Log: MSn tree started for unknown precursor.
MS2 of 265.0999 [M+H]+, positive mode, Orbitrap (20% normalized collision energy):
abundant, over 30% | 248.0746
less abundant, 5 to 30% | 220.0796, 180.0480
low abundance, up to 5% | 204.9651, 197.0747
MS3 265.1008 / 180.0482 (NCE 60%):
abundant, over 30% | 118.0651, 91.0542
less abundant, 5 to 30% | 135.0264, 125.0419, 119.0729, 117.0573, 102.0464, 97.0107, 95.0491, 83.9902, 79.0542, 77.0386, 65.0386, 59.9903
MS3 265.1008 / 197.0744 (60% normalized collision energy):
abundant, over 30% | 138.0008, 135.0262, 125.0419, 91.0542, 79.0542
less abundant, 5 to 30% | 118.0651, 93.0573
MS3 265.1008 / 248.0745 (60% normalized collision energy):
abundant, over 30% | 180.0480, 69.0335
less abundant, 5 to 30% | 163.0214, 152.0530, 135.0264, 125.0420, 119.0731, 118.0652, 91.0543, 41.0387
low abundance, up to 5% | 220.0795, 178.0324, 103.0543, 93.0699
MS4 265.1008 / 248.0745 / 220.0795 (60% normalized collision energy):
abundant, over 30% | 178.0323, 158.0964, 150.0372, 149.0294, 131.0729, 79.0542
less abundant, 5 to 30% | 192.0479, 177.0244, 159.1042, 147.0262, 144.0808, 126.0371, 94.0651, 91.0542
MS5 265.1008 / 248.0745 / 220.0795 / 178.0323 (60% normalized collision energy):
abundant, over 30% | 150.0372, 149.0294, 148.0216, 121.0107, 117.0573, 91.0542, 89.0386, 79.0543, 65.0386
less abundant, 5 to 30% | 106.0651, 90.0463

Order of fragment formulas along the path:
C13H17N2O2S+, minus C4H7NO gives C9H10NOS+
C13H17N2O2S+, minus C4H4O gives C9H13N2OS+
C13H17N2O2S+, minus H3N gives C13H14NO2S+, minus CO gives C12H14NOS+, minus C3H6 gives C9H8NOS+
formula: C13H16N2O2S
class: Organoheterocyclic compounds > Thiophenes > Thiophene carboxylic acids and derivatives
smiles: NC(=O)c1c(NC(=O)C2CC2)sc2c1CCCC2
